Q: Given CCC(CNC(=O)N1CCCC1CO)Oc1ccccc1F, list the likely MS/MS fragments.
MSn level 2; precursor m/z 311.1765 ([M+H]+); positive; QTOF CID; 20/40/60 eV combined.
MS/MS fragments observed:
short (≤ 5 %) | 82.065 [C5H8N+],100.076 [C5H10NO+],111.045 [C6H7O2+]
medium (5–30 %) | 72.081 [C4H10N+],84.081 [C5H10N+],85.066 [C5H9O+],199.145 [C10H19N2O2+]
tall (> 30 %) | 102.092 [C5H12NO+],128.071 [C6H10NO2+],184.114 [C10H15FNO+],311.177 [C16H24FN2O3+]
Ion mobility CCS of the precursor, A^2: 172.3
